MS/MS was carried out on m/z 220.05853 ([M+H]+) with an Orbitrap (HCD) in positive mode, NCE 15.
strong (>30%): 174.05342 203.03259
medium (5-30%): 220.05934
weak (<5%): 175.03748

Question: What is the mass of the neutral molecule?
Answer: 219.0507
Question: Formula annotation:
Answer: C9H8F3NO2
Question: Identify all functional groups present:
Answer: carboxylic acid; primary amine; benzene ring; trifluoromethyl
Question: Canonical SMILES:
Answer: NC(C(=O)O)c1ccc(C(F)(F)F)cc1
